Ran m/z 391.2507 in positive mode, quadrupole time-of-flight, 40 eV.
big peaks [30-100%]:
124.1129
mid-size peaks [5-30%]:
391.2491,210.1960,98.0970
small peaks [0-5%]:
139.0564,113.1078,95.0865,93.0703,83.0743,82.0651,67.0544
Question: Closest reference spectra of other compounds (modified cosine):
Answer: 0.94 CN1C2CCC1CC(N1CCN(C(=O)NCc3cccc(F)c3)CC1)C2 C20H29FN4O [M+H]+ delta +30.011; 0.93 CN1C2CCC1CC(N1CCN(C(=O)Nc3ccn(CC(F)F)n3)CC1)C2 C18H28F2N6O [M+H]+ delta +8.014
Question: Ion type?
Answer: [M+H]+
Question: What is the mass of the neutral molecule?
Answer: 390.2431
Question: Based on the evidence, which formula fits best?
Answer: C21H31FN4O2
Question: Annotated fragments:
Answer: 210.1960 C12H24N3+, 124.1129 C8H14N+, 98.0970 C6H12N+
Question: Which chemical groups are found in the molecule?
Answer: methoxy; tertiary amine; urea; benzene ring; piperidine; piperazine; pyrrolidine
Question: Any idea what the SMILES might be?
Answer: COc1ccc(CNC(=O)N2CCN(C3CC4CCC(C3)N4C)CC2)cc1F
